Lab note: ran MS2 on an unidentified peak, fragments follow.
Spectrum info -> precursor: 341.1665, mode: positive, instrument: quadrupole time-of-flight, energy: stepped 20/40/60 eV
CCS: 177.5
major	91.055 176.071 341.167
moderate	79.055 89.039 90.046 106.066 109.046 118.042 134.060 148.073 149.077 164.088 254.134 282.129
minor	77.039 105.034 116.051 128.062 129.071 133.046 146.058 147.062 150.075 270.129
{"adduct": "[M+H]+", "diagnostic_ions": "109.046 = fluorobenzyl, 77.039 = phenyl", "formula": "C20H21FN2O2", "smiles": "CC(=O)NCc1ccc(C(=O)N2CCCC2c2cccc(F)c2)cc1", "name": "N-({4-[2-(3-fluorophenyl)pyrrolidine-1-carbonyl]phenyl}methyl)acetamide"}
